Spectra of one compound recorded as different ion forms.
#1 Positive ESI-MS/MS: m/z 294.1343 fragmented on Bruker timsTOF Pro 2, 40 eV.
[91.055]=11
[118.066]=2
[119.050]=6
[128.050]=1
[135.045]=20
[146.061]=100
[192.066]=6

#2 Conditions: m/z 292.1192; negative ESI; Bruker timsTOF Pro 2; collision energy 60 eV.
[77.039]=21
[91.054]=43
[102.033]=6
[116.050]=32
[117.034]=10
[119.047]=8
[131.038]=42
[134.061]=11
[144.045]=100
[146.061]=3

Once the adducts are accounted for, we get 293.1270 from 294.1343 as [M+H]+; 293.1265 from 292.1192 as [M-H]-.
Composition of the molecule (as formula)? C15H19NO5. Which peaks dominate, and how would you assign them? from the [M-H]- precursor, 144.045 C9H6NO-, 131.038 C8H5NO-, 116.050 C8H6N-, 91.054 C7H7-, 77.039 C6H5-. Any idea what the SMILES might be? O(Cc1ccccc1C(=O)NCC(=O)O)C1CCOCC1.
